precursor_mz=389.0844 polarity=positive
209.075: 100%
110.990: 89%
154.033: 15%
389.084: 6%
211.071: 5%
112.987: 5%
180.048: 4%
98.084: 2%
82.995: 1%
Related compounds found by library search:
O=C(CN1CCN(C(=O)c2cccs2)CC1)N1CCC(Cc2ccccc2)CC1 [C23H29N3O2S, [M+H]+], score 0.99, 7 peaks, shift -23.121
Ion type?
[M+H]+
Neutral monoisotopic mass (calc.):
388.0761
Formula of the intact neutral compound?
C18H17ClN4O2S
Name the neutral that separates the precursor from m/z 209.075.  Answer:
C8H5ClN2O
Count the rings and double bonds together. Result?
12
What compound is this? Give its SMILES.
O=C(c1cccs1)N1CCN(Cc2nnc(-c3ccccc3Cl)o2)CC1
MS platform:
Bruker timsTOF Pro 2
Energy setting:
stepped 20/40/60 eV
Collision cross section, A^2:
193.1
